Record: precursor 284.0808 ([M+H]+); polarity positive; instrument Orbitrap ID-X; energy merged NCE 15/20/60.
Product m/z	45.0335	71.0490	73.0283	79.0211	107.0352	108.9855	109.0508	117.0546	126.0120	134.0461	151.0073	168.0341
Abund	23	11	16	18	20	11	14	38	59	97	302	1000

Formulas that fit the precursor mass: C10H13N5O3S (-1.4 ppm), C10H19ClNO4P (-1.8 ppm), C18H9N3O (-3.7 ppm); 18 CHNOPSFCl formulas within 5 ppm. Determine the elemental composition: C10H13N5O3S. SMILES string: OC1CC(n2cnc3c(S)nc(N)nc32)OC1CO.
